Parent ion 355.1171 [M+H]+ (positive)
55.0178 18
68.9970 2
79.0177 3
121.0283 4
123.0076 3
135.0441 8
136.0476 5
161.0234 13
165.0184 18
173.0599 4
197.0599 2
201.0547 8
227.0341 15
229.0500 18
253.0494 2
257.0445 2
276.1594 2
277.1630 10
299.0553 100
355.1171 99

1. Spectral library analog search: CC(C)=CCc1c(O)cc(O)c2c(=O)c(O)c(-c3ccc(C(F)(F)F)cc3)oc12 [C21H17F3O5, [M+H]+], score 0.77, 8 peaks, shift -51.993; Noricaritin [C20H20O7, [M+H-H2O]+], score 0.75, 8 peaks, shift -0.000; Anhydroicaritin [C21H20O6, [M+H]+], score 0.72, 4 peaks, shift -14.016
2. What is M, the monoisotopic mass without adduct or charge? 354.1103
3. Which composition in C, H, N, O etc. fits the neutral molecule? C20H18O6
4. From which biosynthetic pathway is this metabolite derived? Shikimates and Phenylpropanoids > Isoflavonoids
5. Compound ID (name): 2,3-Dehydrokievitone
6. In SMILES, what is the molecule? CC(C)=CCc1c(O)cc(O)c2c(=O)c(-c3ccc(O)cc3O)coc12
7. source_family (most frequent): Fabaceae
8. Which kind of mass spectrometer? Orbitrap ID-X
9. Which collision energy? merged NCE 20/45/60
